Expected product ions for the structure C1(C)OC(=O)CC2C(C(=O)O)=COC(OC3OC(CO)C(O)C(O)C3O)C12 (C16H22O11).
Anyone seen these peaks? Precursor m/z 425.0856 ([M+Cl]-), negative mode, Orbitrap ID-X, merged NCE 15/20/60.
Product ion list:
[59.0134,546] (C2H3O2-);[69.0342,191] (C4H5O-);[71.0135,198] (C3H3O2-);[89.0240,112] (C3H5O3-);[95.0499,49] (C6H7O-);[101.0239,50] (C4H5O3-);[106.0420,62] (C7H6O-);[113.0243,50] (C5H5O3-);[121.0654,196] (C8H9O-);[165.0552,63] (C9H9O3-);[179.0552,38] (C6H11O6-);[183.0651,135] (C9H11O4-);[227.0549,164] (C10H11O6-);[389.1063,1000] (C16H21O11-)
